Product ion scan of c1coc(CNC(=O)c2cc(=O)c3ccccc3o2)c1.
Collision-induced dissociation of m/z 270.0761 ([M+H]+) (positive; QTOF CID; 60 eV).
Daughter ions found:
65.039 46 C5H5+
75.023 39
77.038 999 C6H5+
81.034 690 C5H5O+
89.039 349
91.055 551
95.049 74
101.040 39 C8H5+
103.055 46 C8H7+
105.034 159
121.029 132
127.053 31
147.044 799 C9H7O2+
162.054 31 C9H8NO2+
190.049 82 C10H8NO3+
